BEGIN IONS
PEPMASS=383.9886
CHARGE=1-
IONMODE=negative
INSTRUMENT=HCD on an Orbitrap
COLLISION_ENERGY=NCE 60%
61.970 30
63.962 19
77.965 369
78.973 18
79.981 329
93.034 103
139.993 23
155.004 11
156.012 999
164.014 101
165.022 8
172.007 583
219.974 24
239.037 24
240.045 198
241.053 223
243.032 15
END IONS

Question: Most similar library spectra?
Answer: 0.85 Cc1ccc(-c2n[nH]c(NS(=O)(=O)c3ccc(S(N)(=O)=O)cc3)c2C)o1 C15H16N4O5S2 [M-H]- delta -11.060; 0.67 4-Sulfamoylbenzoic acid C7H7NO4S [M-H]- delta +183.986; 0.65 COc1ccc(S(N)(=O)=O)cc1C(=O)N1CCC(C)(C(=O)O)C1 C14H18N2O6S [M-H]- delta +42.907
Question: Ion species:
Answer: [M-H]-
Question: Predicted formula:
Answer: C14H12ClN3O4S2
Question: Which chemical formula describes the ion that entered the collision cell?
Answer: C14H11ClN3O4S2-
Question: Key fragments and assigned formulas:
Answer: 156.012 C6H6NO2S-, 79.981 H2NO2S-, 77.965 NO2S-
Question: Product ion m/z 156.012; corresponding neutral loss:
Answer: C8H5ClN2O2S
Question: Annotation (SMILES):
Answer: NS(=O)(=O)c1ccc(S(=O)(=O)Nc2cccc3c(Cl)c[nH]c23)cc1
Question: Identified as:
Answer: Indisulam
